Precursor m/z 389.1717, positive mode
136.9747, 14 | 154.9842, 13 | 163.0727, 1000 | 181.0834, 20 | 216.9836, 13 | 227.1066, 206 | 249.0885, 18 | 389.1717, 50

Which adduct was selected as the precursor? [M+Na]+. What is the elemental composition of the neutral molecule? C23H26O4. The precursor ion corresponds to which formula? C23H26NaO4+. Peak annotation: 227.1066 C15H15O2+, 163.0727 C8H12NaO2+. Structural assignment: CC1(C)CC(=O)C(C2C3=C(CC(C)(C)CC3=O)Oc3ccccc32)C(=O)C1. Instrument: Orbitrap ID-X. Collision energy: NCE 30.
